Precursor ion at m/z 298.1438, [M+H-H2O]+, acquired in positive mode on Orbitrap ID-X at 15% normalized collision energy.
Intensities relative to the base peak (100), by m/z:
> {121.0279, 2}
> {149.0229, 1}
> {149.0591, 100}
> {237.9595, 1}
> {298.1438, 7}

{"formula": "C18H21NO4", "smiles": "CCOc1ccc(C(=O)NCC(O)(c2ccco2)C2CC2)cc1"}
